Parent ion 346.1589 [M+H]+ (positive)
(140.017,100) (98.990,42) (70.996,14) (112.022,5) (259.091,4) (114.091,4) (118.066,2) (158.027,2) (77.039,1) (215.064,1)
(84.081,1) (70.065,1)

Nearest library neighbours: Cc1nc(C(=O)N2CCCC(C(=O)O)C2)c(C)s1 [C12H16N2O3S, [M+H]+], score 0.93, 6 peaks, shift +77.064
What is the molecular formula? C18H23N3O2S
What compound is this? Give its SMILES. c1(C(=O)N(CCN2CCOCC2)c2ccccc2)nc(C)sc1C
Which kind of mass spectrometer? Bruker timsTOF Pro 2
Which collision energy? 60 eV
Collision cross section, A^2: 180.3
